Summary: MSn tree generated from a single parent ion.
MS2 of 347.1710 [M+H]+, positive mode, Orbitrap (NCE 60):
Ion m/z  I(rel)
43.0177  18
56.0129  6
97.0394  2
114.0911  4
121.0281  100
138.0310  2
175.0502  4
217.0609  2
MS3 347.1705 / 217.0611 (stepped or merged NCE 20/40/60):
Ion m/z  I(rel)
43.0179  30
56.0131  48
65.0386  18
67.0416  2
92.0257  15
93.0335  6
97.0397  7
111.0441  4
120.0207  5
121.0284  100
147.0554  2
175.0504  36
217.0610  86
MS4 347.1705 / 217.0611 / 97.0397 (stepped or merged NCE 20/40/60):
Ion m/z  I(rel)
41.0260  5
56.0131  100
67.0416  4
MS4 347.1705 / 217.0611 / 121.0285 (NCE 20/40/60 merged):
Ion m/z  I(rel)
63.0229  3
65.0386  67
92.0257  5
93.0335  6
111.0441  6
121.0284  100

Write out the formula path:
C17H23N4O4+, minus C6H14N2O gives C11H9N2O3+, minus C7H4O2 gives C4H5N2O+
C17H23N4O4+, minus C6H14N2O gives C11H9N2O3+, minus C4H4N2O gives C7H5O2+
- Formula: C17H22N4O4
- Putative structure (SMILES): Cc1nc(COc2ccccc2C(=O)NCC2CN(C)CCO2)no1
